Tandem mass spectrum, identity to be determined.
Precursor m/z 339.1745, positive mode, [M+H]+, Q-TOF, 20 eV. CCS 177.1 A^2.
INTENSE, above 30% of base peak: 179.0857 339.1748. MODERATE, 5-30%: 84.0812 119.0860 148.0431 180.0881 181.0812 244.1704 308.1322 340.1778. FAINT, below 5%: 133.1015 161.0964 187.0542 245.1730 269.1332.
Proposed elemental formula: C17H26N2O3S. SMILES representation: CNS(=O)(=O)C1CCCN(C(=O)CCc2ccc(C)cc2C)C1.
